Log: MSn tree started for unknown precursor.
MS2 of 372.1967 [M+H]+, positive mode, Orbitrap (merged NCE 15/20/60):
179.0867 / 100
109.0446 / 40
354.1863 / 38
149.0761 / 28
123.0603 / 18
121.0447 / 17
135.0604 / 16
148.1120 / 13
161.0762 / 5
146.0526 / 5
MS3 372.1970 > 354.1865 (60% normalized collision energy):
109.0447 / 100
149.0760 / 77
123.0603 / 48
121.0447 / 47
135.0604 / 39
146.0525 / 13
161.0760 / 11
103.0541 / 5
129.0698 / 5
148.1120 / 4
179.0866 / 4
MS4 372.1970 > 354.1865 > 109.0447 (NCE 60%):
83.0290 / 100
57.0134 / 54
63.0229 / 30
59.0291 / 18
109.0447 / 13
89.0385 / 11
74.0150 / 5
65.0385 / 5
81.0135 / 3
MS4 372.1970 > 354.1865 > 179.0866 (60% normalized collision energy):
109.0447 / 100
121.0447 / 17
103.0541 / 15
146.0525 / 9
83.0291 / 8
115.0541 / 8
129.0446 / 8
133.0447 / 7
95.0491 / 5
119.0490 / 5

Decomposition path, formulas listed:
C22H27FNO3+ -(H2O)-> C22H25FNO2+ -(C15H19NO2)-> C7H6F+
C22H27FNO3+ -(H2O)-> C22H25FNO2+ -(C11H13NO)-> C11H12FO+
Formula: C22H26FNO3
Smiles: Cc1cc(C)cc(C(O)CNC(=O)C2(c3ccc(F)cc3)CCOCC2)c1
